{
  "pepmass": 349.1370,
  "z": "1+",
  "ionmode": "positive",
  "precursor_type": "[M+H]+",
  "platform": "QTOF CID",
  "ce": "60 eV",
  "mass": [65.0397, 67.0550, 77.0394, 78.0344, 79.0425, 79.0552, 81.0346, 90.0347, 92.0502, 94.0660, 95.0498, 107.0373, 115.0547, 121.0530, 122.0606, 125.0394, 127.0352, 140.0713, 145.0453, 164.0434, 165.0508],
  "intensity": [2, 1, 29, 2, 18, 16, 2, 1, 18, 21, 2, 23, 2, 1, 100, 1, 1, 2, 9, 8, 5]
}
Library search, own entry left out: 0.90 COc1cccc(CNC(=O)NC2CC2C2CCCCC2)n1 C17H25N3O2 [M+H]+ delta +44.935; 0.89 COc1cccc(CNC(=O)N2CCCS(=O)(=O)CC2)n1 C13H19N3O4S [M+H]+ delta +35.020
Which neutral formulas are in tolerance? C10H25FN4O4S2 (-1.2 ppm), C11H18F2N8OS (+1.4 ppm), C18H18F2N2O3 (+3.4 ppm), C12H23ClF2N2O5 (+9.7 ppm); 85 CHNOPSFCl formulas within 10 ppm
Which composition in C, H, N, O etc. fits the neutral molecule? C18H18F2N2O3
Precursor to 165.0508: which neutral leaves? C8H12N2O3
Inferred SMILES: C1(O)CC(c2ccc(F)c(F)c2)N(C(=O)Cc2cccc(OC)n2)C1
